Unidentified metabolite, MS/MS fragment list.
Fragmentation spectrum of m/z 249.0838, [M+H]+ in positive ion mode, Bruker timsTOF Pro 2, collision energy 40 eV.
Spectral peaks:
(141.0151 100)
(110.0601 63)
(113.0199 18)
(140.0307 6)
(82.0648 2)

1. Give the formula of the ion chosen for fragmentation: C13H11F2N2O+
2. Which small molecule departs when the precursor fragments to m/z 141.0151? C6H8N2
3. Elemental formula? C13H10F2N2O
4. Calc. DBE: 9
5. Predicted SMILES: C(=O)(Nc1ccncc1C)c1c(F)cccc1F
